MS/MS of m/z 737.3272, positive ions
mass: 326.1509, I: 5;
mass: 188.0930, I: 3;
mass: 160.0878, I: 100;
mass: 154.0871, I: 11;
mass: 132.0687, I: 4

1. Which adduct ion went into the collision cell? [2M+H]+
2. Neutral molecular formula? C18H20N6O3
3. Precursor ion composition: C36H41N12O6+
4. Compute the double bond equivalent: 12
5. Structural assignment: COc1ccc(OC)c(NC(=O)CNc2cccc(-n3nnnc3C)c2)c1
6. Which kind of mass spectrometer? Bruker timsTOF Pro 2
7. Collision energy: 60 eV
8. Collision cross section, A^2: 250.3
